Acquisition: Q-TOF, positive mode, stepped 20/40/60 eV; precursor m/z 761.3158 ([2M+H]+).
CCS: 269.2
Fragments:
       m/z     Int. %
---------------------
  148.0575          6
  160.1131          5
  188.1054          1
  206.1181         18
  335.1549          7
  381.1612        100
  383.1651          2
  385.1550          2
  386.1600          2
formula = C22H21FN2O3
smiles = O=C(Cc1c[nH]c2ccc(F)cc12)N1CCC(C(=O)O)(c2ccccc2)CC1
